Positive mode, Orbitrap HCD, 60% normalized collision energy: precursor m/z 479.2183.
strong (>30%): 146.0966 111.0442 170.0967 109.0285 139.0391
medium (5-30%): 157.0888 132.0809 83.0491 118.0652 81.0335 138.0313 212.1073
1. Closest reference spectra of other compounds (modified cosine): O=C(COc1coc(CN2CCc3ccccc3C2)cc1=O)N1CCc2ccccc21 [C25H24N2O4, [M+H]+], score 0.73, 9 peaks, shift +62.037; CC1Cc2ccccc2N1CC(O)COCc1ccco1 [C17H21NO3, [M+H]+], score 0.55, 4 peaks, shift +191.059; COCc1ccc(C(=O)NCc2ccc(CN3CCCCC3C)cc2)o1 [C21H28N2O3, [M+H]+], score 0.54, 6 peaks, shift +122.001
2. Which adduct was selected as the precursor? [M+H]+
3. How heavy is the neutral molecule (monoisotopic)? 478.2104
4. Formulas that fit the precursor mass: C27H36ClFO2S (+0.3 ppm), C27H30N2O6 (+1.3 ppm), C23H37F2O4PS (-1.7 ppm), C16H37F2N6O2PS2 (-3.1 ppm); 128 CHNOPSFCl formulas within 5 ppm
5. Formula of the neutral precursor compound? C27H30N2O6
6. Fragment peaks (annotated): 170.0967 C12H12N+; 146.0966 C10H12N+; 139.0391 C7H7O3+; 111.0442 C6H7O2+; 109.0285 C6H5O2+
7. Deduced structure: COc1ccc(CCNC(=O)COc2coc(CN3c4ccccc4CC3C)cc2=O)cc1OC
